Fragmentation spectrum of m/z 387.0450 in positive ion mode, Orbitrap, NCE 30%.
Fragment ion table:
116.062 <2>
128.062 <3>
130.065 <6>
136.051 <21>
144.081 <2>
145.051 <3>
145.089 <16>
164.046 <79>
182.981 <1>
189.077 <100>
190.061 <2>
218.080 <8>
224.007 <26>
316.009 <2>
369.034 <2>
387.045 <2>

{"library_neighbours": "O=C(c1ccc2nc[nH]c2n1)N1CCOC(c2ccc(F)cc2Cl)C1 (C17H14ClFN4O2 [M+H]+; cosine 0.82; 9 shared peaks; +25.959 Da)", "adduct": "[M+H]+", "formula": "C17H15BrN4O2", "smiles": "O=C(c1ccc2[nH]cnc2n1)N1CCOC(c2ccc(Br)cc2)C1"}
